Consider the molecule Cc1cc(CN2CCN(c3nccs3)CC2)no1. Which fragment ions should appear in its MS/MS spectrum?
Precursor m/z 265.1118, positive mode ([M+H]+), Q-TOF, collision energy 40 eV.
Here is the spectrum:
HIGH, 30-100%: 82.0652 [C5H8N+], 127.0328 [C5H7N2S+], 153.0486 [C7H9N2S+]
MID, 5-30%: 80.0497 [C5H6N+], 100.0220, 101.0171 [C3H5N2S+], 113.0167 [C4H5N2S+], 139.0327 [C6H7N2S+], 182.0749 [C8H12N3S+]
LOW, 0-5%: 125.0170 [C5H5N2S+], 151.0324 [C7H7N2S+], 167.0516
CCS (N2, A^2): 159.1
